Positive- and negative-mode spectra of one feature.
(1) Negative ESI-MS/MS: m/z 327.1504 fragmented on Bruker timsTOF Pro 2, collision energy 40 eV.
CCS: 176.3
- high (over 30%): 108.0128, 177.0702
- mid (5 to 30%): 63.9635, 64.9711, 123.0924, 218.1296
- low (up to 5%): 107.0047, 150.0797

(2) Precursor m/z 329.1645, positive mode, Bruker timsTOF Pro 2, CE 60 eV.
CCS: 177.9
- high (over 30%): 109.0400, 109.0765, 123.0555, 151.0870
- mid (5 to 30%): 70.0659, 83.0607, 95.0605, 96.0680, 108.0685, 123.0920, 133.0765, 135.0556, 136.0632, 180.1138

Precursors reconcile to 328.1577 from 327.1504 as [M-H]-; 328.1572 from 329.1645 as [M+H]+.
Candidate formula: C14H24N4O3S
For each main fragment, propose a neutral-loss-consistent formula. from the [M-H]- precursor, 218.1296 C12H16N3O-, 177.0702 C6H13N2O2S-, 108.0128 C2H6NO2S-, 64.9711 HO2S-, 63.9635 O2S-
Tentative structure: S(=O)(=O)(NCC)C1CCN(C(=O)c2c(C)n[nH]c2C(C)C)C1
